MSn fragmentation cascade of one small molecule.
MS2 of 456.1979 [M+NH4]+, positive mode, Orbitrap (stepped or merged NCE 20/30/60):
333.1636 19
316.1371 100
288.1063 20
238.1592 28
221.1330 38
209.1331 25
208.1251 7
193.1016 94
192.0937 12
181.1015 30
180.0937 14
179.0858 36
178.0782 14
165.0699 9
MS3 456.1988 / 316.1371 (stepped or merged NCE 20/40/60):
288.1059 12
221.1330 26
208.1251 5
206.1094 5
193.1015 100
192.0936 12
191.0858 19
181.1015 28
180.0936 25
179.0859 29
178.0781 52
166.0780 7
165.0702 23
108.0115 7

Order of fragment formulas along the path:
C21H34N3O4S2+, minus C3H12N2O2S gives C18H22NO2S+
Q: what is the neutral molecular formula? C21H30N2O4S2. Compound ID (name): Mibampator. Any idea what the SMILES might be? CC(CNS(=O)(=O)C(C)C)c1ccc(-c2ccc(CCNS(C)(=O)=O)cc2)cc1.
